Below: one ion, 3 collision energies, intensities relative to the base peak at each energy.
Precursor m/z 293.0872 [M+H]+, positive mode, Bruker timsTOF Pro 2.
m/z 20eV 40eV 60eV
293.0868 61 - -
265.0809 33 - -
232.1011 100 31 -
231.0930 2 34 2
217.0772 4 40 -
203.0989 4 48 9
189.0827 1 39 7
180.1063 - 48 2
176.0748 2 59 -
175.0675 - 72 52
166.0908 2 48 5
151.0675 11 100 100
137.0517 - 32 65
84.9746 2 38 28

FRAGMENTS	189.0827 C11H10FN2+; 180.1063 C10H13FN2+; 176.0748 C10H9FN2+; 175.0675 C10H8FN2+; 166.0908 C9H11FN2+; 151.0675 C8H8FN2+; 137.0517 C7H6FN2+
FORMULA	C13H13FN4OS
SMILES	CN1CCCN(C(=O)c2csnn2)c2cc(F)ccc21
